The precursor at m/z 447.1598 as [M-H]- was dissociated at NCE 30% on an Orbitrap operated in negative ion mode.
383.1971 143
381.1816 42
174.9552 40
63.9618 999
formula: C22H28N2O6S
precursor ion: C22H27N2O6S-
fragments: 383.1971 C22H27N2O4-; 381.1816 C22H25N2O4-; 63.9618 O2S-
neutral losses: O2S (sulfur dioxide) to 383.1971
smiles: CCOc1cc(C(=O)Nc2ccc(N3CCCS3(=O)=O)cc2)cc(OCC)c1OCC
